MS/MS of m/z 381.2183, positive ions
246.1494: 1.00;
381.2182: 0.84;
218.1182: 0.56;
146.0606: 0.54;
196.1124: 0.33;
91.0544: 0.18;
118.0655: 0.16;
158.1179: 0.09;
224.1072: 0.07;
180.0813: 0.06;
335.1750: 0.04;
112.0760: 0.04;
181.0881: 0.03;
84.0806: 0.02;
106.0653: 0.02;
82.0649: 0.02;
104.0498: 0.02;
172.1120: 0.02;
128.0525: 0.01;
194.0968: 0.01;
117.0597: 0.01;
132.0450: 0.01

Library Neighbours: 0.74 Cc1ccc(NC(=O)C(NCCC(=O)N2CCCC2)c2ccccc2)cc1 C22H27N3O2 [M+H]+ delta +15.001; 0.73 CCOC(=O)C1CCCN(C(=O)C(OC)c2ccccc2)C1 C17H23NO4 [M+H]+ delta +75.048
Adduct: [M+H]+
Candidate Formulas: C15H30ClFN6O2 (+2.0 ppm), C23H28N2O3 (+2.7 ppm), C11H28F4N8S (+4.3 ppm), C19H34ClFO4 (-5.1 ppm), C17H29N6O2P (+5.4 ppm); 51 CHNOPSFCl formulas within 10 ppm
Formula: C23H28N2O3
Rdbe: 11
Name: ethyl 1-{[(4-methylphenyl)carbamoyl](phenyl)methyl}piperidine-4-carboxylate
Smiles: CCOC(=O)C1CCN(C(C(=O)Nc2ccc(C)cc2)c2ccccc2)CC1
Instrument: Bruker timsTOF Pro 2
Collision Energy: 20/40/60 eV combined
Ccs: 203.0
